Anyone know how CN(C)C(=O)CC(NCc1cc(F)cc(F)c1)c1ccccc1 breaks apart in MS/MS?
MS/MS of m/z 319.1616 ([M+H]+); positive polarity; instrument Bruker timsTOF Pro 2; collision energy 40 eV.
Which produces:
#  mass  RelativeIntensity
1  72.044  31
2  88.076  5
3  127.036  100
4  134.097  2
5  232.093  30
CCS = 176.7
